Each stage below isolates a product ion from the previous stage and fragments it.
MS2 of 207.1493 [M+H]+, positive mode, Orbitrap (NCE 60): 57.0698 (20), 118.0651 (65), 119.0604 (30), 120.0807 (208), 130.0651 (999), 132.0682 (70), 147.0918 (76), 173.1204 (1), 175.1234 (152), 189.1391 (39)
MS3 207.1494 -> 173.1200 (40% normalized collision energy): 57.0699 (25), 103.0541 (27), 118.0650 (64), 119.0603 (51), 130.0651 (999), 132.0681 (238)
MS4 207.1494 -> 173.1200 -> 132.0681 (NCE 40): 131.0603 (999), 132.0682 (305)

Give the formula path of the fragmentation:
C12H19N2O+ -(H4NO)-> C12H15N+
{"formula": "C12H18N2O", "class": "Benzenoids > Benzene and substituted derivatives > Toluenes", "smiles": "N(=CNO)c1ccc(CCCC)cc1C"}
